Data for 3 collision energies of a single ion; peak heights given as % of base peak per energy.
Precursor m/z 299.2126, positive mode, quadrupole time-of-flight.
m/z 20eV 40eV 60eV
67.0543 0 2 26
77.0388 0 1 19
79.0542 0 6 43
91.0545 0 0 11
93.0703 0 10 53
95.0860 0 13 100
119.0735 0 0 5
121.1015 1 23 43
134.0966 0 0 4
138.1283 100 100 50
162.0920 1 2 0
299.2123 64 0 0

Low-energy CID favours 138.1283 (C9H16N+), whereas high-energy CID favours 95.0860 (C7H11+).
Ion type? [M+H]+. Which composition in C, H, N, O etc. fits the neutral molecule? C19H26N2O. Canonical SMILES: c1ccc2c(c1C)CCN2C(=O)C1CCC2CCCCC2N1. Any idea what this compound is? 2-(4-methyl-2,3-dihydro-1H-indole-1-carbonyl)-decahydroquinoline.
